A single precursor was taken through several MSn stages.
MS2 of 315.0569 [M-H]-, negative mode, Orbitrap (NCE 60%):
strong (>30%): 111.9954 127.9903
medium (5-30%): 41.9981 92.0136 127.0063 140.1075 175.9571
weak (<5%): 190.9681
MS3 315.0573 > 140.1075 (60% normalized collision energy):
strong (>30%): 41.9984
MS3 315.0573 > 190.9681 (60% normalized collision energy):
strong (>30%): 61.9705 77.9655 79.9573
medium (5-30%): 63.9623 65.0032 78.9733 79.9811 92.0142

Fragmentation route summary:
C13H16ClN2O3S- -(C5H2ClNO2S)-> C8H14NO-
C13H16ClN2O3S- -(C8H12O)-> C5H4ClN2O2S-
FORMULA	C13H17ClN2O3S
SMILES	O=S(=O)(NC(=O)C1CCCC1(C)C)c1cncc(Cl)c1
